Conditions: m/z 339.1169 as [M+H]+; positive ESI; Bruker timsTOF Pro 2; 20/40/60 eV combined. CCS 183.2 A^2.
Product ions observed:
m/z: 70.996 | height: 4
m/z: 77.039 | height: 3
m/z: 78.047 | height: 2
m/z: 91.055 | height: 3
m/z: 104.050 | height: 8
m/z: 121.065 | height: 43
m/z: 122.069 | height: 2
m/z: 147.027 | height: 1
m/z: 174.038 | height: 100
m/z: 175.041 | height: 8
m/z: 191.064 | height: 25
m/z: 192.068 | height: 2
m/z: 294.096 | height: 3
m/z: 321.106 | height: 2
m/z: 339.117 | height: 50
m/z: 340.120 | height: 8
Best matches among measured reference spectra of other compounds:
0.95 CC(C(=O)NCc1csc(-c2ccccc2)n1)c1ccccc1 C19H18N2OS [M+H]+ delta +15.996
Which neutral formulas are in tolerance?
C19H18N2O2S (+2.1 ppm), C12H22ClF3O5 (-3.4 ppm), C16H16F2N2O4 (+5.4 ppm), C8H20F2N4O6S (+7.3 ppm); 80 CHNOPSFCl formulas within 10 ppm
Elemental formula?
C19H18N2O2S
Which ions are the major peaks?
191.064 C10H11N2S+; 174.038 C10H8NS+; 121.065 C8H9O+
Annotated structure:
COc1ccc(CC(=O)NCc2csc(-c3ccccc3)n2)cc1
